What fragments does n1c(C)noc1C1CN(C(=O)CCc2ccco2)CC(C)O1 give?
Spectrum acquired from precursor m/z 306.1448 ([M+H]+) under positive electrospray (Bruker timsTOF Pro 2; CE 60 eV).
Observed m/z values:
  m/z (Th)  INTENSITY
---------------------
    70.067          2
    72.082         10
    81.034        100
    83.025          3
    95.050          5
   100.076          5
